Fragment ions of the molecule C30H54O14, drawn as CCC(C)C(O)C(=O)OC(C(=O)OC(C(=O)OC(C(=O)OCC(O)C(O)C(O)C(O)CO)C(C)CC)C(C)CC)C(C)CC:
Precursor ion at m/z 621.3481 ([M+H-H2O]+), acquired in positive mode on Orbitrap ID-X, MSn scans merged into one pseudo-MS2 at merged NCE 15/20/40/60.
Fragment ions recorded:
229.1437:100 173.1537:90 343.2118:57 87.0802:46 69.0697:43 45.0335:36 261.1332:25 129.0544:18
